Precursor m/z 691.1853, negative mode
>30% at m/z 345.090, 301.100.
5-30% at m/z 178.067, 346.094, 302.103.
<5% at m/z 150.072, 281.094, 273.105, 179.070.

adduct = [2M-H]-
formula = C17H15FN2O5
precursor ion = C34H29F2N4O10-
fragments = 178.067 C10H9FNO-, 150.072 C9H9FN-
smiles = O=C(O)c1ccc(CNC(=O)c2cc(N3CCCC3=O)ccc2F)o1
name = 5-({[2-fluoro-5-(2-oxopyrrolidin-1-yl)phenyl]formamido}methyl)furan-2-carboxylic acid
instrument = Bruker timsTOF Pro 2
collision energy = 20/40/60 eV combined
ccs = 244.0
